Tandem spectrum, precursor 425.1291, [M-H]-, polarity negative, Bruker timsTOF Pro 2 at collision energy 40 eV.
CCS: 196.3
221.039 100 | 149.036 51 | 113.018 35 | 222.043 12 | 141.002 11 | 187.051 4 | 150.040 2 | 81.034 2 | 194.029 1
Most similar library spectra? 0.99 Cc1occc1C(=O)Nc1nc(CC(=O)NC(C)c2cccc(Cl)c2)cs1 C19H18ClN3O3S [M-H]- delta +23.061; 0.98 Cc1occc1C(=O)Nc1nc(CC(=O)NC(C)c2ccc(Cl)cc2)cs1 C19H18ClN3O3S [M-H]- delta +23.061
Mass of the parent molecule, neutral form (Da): 426.1362
What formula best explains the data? C21H22N4O4S
Mass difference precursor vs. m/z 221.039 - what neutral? C11H12N2O2
Elucidated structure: Cc1occc1C(=O)Nc1nc(CC(=O)NCc2ccc(C(=O)N(C)C)cc2)cs1
